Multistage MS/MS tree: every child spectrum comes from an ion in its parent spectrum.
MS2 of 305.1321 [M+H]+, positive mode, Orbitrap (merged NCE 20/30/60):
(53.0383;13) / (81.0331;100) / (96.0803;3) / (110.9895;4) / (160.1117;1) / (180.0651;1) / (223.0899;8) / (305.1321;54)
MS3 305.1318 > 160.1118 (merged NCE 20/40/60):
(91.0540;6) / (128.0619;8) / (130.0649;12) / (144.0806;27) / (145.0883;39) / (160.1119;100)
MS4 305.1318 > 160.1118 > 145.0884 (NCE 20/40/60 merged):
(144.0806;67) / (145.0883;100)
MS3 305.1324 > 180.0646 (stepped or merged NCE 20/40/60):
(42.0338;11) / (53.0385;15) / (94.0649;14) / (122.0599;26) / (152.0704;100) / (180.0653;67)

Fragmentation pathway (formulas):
C16H21N2O2S+ -(C5H7NO2S)-> C11H14N+ -(CH3)-> C10H11N+
Question: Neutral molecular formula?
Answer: C16H20N2O2S
Question: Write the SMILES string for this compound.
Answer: O=C(NCC1CCN(Cc2ccco2)CC1)c1cccs1
